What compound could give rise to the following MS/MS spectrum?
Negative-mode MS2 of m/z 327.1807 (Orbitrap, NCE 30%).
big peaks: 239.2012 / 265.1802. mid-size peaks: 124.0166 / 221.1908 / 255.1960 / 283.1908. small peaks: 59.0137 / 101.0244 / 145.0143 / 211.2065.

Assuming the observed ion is [M-H]-, M is 327.1807 + 1.0073 = 328.1880 Da.
16 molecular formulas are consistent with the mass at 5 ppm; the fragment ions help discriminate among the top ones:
C15H30F2O3S -1.2 ppm, 92%
C11H29N4O5P +1.3 ppm, 97%
C17H28O6 -1.9 ppm, 100%
Checked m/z 211.2065 again - fits C14H27O- under C17H28O6, nothing fits under C11H29N4O5P.
Going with C17H28O6 here - most fragments fit it, -1.9 ppm off, RDBE 4.
Taking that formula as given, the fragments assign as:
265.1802 C16H25O3-, loss of CH2O3
255.1960 C15H27O3-, loss of C2O3
239.2012 C15H27O2-, loss of C2O4
221.1908 C15H25O-, loss of C2H2O5
124.0166 C6H4O3-, loss of C11H23O3
Substructure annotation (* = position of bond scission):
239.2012 *C(CCCCCCCCCC)C1(*)CCC(=O)O1
Class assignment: Carboxylic acids and derivatives / Tricarboxylic acids and derivatives
Pretty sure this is Spiculisporic acid, C17H28O6, SMILES CCCCCCCCCCC(C(=O)O)C1(C(=O)O)CCC(=O)O1.
